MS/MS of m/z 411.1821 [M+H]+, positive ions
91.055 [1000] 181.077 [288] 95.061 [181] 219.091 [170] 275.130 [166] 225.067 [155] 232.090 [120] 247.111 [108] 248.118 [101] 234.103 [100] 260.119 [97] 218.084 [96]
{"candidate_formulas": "C25H22N4O2 (+1.3 ppm), C21H27FO7 (+1.8 ppm), C15H29ClFN6O2P (-3.4 ppm), C17H23FN6O5 (+8.4 ppm); 132 CHNOPSFCl formulas within 10 ppm", "formula": "C25H22N4O2", "precursor_ion": "C25H23N4O2+", "rdbe": "17", "groups": "carboxylic acid, tertiary amine, benzene ring, pyridine, imidazole", "smiles": "OC(=O)c1c2c(nc3ccccc13)C(=Cc1cn(C)cn1)CN(Cc1ccccc1)C2", "instrument": "Bruker timsTOF Pro 2", "collision_energy": "60 eV", "ccs": "202.6"}
